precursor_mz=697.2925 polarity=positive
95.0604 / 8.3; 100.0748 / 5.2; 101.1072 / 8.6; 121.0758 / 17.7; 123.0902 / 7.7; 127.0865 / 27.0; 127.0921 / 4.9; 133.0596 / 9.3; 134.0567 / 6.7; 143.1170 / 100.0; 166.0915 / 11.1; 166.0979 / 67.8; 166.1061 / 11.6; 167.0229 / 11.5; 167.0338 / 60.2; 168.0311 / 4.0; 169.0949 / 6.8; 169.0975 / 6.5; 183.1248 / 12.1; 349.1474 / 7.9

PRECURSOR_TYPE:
[2M+H]+
Elemental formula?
C17H21FN4OS
Groups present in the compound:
urea; thioether; benzene ring; pyrazole; aryl fluoride
Structure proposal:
Cc1[nH]ncc1CCCNC(=O)NC1CCSc2c(F)cccc21
Instrument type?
Bruker timsTOF Pro 2
CE:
60 eV
CCS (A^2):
251.1
